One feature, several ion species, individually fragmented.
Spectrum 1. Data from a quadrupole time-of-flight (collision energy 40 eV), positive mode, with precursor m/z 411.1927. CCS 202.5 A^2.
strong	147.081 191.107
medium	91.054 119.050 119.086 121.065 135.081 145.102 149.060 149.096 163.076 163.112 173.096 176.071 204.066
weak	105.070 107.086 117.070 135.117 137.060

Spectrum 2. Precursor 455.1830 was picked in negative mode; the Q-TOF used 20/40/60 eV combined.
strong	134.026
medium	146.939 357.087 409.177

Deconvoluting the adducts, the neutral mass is 410.1854 from 411.1927 as [M+H]+; 410.1848 from 455.1830 as [M+HCOO]-.
1. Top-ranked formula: C23H26N2O5
2. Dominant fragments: from the [M+H]+ precursor, 191.107 C12H15O2+; 163.112 C11H15O+; 163.076 C10H11O2+; 149.060 C9H9O2+; 147.081 C10H11O+
3. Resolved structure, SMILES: C(=O)(CCCn1c(=O)oc2ccccc21)NCc1cc2c(cc1OCC)CC(C)O2
